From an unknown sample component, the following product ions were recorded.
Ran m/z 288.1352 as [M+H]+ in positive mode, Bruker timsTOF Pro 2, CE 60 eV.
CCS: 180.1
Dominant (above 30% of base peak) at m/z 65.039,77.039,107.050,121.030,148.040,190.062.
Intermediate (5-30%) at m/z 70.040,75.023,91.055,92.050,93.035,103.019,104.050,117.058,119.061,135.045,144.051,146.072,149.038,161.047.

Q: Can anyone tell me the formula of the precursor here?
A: C15H18N3O3+
Q: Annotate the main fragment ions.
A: 190.062 C9H8N3O2+, 121.030 C7H5O2+, 107.050 C7H7O+, 77.039 C6H5+, 65.039 C5H5+
Q: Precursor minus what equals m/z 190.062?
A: C6H10O
Q: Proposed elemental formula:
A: C15H17N3O3
Q: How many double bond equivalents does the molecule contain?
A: 9
Q: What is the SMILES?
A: CC1(COC(=O)c2ccc(-n3cnnc3)cc2)CCCO1
Q: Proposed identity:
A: (2-methyloxolan-2-yl)methyl 4-(4H-1,2,4-triazol-4-yl)benzoate
